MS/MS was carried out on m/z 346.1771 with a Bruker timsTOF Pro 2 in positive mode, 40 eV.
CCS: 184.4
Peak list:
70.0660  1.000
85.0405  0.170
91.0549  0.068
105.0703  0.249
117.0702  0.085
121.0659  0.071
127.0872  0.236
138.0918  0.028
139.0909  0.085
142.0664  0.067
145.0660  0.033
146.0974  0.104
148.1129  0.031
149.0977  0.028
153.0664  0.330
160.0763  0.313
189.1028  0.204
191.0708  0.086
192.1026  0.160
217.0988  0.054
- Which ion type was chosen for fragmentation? [M+H]+
- Neutral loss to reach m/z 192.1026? C7H10N2O2
- What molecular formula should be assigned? C18H23N3O4
- Rings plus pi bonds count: 9
- functional_groups: ester; lactam; methoxy; urea; benzene ring
- Which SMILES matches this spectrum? COC(=O)C(C)(CNC(=O)N1CC(=O)N(C2CC2)C1)c1ccccc1
